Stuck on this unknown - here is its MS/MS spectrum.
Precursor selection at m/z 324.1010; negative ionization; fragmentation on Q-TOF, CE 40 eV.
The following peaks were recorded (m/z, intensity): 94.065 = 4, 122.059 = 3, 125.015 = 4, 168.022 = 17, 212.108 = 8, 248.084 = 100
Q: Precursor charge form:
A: [M-H]-
Q: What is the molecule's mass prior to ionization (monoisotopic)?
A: 325.1081
Q: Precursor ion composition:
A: C16H19ClNO4-
Q: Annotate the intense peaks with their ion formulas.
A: 248.084 C14H15ClNO-, 212.108 C14H14NO-, 168.022 C8H7ClNO-
Q: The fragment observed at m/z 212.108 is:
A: C14H14NO-
Q: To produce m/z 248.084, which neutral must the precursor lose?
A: C2H4O3
Q: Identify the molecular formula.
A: C16H20ClNO4
Q: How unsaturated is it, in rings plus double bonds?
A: 7
Q: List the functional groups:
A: carboxylic acid; amide; methoxy; benzene ring; piperidine; aryl chloride
Q: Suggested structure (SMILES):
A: c1(C(=O)N2CCC(COC)(C(=O)O)CC2)ccc(C)c(Cl)c1
